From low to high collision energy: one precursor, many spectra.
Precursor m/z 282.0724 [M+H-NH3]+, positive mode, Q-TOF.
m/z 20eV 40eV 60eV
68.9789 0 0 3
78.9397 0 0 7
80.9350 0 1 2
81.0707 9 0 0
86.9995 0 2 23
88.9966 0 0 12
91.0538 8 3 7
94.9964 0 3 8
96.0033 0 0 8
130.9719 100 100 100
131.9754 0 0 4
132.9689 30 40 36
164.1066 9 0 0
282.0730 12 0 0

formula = C14H19ClN2OS
smiles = C=CCN(Cc1ccc(Cl)s1)C(=O)CC1(N)CCC1
name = 2-(1-aminocyclobutyl)-N-[(5-chlorothiophen-2-yl)methyl]-N-(prop-2-en-1-yl)acetamide
